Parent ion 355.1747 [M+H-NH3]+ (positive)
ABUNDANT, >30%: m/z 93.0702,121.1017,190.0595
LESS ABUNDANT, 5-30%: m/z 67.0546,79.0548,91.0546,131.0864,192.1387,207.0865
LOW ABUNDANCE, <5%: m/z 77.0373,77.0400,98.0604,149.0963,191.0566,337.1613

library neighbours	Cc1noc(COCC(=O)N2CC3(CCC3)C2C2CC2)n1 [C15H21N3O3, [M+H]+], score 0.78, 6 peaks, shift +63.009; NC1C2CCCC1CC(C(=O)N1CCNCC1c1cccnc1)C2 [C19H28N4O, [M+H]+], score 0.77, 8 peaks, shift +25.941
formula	C17H24F3N5O
fragments	207.0865 C7H10F3N4+, 192.1387 C12H18NO+, 190.0595 C7H7F3N3+, 121.1017 C9H13+, 93.0702 C7H9+, 91.0546 C7H7+, 79.0548 C6H7+, 67.0546 C5H7+
smiles	c1cc(C(F)(F)F)nc(NCCNC(=O)C2CC3CCCC(C2)C3N)n1
instrument	Bruker timsTOF Pro 2
collision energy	40 eV
ccs	185.7
